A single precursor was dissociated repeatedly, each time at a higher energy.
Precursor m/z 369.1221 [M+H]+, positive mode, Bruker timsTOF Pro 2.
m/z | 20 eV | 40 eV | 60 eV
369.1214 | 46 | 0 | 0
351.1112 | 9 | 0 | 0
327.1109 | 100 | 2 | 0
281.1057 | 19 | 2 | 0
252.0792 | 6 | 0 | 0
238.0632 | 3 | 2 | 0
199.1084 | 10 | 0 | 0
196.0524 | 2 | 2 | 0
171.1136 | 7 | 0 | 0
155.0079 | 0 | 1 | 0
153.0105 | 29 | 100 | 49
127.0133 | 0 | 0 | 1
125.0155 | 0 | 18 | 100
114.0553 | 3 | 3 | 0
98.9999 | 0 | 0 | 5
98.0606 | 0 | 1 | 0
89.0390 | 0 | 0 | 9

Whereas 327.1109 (C15H20ClN2O4+) is the most intense fragment under gentle conditions, 125.0155 (C7H6Cl+) prevails under harsh ones.
1. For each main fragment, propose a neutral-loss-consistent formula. 327.1109 C15H20ClN2O4+, 281.1057 C14H18ClN2O2+, 199.1084 C9H15N2O3+, 153.0105 C8H6ClO+, 125.0155 C7H6Cl+
2. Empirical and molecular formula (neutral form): C17H21ClN2O5
3. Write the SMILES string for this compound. CC(=O)N(CC(=O)O)CC1CN(C(=O)c2cccc(Cl)c2C)CCO1
4. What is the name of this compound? 2-(N-{[4-(3-chloro-2-methylbenzoyl)morpholin-2-yl]methyl}acetamido)acetic acid
